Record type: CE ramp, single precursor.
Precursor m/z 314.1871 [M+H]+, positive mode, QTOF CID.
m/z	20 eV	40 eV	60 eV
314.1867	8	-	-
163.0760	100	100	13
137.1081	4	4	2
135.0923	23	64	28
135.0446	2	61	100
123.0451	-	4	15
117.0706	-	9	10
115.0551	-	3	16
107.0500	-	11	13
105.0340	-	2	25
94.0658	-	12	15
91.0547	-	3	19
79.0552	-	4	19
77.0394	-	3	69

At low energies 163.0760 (C10H11O2+) dominates the spectrum; 135.0446 (C8H7O2+) does so at high energies.
Fragments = 163.0760 C10H11O2+; 135.0923 C8H11N2+; 135.0446 C8H7O2+; 123.0451 C7H7O2+; 115.0551 C9H7+; 107.0500 C7H7O+; 105.0340 C7H5O+; 94.0658 C6H8N+
Formula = C18H23N3O2
Smiles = Cc1ncc(C(C)NCc2cccc3c2OCCCO3)c(C)n1
